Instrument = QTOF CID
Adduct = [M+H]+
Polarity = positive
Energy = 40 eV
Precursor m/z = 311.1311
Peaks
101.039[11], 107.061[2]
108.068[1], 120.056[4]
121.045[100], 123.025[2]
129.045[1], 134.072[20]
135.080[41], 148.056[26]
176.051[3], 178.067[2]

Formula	C17H15FN4O
Smiles	c1cc(F)cc(-c2nc(CN3CCc4cncnc4C3)co2)c1
